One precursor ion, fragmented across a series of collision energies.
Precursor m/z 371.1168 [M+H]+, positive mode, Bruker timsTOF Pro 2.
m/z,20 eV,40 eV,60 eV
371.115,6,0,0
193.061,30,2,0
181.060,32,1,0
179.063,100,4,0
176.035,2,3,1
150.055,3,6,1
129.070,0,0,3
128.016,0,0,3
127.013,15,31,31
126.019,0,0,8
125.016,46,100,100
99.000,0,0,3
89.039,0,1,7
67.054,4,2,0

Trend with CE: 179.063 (C11H12Cl+) dominant early, 125.016 (C7H6Cl+) dominant late.
Question: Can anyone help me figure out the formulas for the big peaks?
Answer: 193.061 C9H9N2O3+; 179.063 C11H12Cl+; 125.016 C7H6Cl+
Question: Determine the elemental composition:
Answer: C20H19ClN2O3
Question: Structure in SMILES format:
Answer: C(=O)(NC(c1ccc(Cl)cc1)C1CCC1)c1ccc2c(c1)NC(=O)CO2
